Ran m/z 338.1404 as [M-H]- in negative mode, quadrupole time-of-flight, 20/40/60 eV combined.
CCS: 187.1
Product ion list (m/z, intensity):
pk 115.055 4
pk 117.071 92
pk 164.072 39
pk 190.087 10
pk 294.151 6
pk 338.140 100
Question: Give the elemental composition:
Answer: C20H21NO4
Question: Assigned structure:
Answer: O=C(O)C1CN(C(=O)COCc2ccccc2)CC1c1ccccc1
